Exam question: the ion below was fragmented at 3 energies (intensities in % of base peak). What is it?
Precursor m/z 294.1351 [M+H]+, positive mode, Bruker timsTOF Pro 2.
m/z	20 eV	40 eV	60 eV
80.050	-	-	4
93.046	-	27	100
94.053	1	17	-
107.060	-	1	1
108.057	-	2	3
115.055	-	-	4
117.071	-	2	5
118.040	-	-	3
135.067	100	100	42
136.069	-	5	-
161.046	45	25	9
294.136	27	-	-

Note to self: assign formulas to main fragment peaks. 161.046 C7H5N4O+, 135.067 C6H7N4+. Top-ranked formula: C16H15N5O. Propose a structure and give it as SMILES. N(C(=O)Nc1nnc2ccccn12)C1Cc2ccccc2C1. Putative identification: 3-(2,3-dihydro-1H-inden-2-yl)-1-{[1,2,4]triazolo[4,3-a]pyridin-3-yl}urea.
